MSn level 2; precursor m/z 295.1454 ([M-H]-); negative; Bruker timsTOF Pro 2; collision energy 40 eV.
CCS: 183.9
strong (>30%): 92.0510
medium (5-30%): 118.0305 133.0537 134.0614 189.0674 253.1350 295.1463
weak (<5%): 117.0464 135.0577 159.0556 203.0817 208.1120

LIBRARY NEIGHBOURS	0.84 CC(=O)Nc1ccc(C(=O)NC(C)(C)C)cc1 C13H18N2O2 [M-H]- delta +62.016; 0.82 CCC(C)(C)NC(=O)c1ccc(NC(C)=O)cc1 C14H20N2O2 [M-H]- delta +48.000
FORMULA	C18H20N2O2
FRAGMENTS	253.1350 C16H17N2O-; 189.0674 C10H9N2O2-; 134.0614 C8H8NO-; 133.0537 C8H7NO-; 118.0305 C7H4NO-; 92.0510 C6H6N-
SMILES	CC(=O)Nc1ccc(C(=O)NCCCc2ccccc2)cc1
